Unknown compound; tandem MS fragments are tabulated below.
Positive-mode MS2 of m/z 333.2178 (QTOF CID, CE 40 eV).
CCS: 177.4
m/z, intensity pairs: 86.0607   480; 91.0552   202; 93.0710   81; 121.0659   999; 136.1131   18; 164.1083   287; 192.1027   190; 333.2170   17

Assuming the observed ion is [M+H]+, M is 333.2178 - 1.0073 = 332.2105 Da.
Elemental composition C19H28N2O3 (+1.6 ppm, RDBE 7), picked from 18 formulas within 10 ppm.
Peak-by-peak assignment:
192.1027 C11H14NO2+, loss of C8H15NO
164.1083 C10H14NO+, loss of C9H15NO2
121.0659 C8H9O+, loss of C11H20N2O2
93.0710 C7H9+, loss of C12H20N2O3
91.0552 C7H7+, loss of C12H22N2O3; benzyl/tropylium
86.0607 C4H8NO+, loss of C15H21NO2
Compound: N,N-dimethyl-2-[2-({6-methyl-5-oxa-8-azaspiro[3.5]nonan-8-yl}methyl)phenoxy]acetamide. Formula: C19H28N2O3. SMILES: CC1CN(Cc2ccccc2OCC(=O)N(C)C)CC2(CCC2)O1.
